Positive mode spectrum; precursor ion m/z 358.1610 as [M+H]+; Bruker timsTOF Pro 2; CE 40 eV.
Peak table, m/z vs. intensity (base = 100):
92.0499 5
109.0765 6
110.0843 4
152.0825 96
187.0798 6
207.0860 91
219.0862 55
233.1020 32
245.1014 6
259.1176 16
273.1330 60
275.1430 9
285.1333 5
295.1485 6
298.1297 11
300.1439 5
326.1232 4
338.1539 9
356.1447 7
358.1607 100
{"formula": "C14H18F3N7O", "smiles": "O=c1nc(C2CCCN(c3nc(N(C)C)cc(C(F)(F)F)n3)C2)[nH][nH]1"}
